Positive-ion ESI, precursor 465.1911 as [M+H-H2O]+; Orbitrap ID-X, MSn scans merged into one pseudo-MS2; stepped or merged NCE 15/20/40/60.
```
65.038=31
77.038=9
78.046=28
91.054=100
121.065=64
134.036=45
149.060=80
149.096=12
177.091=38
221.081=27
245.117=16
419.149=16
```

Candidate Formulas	C27H30O8 (+0.7 ppm), C13H33ClF2N10OS2 (+1.5 ppm), C20H28ClFN8O3 (-2.7 ppm), C21H32F2O10 (-4.1 ppm); 147 CHNOPSFCl formulas within 5 ppm
Formula	C27H30O8
Fragments	221.081 C12H13O4+, 177.091 C11H13O2+, 149.060 C9H9O2+, 134.036 C8H6O2+, 121.065 C8H9O+, 91.054 C7H7+, 78.046 C6H6+, 65.038 C5H5+
Groups	ester; alcohol; methoxy; benzene ring
Smiles	CCOC(=O)C(Oc1ccccc1OC)C(O)c1cc(OC)c(OCc2ccccc2)c(OC)c1
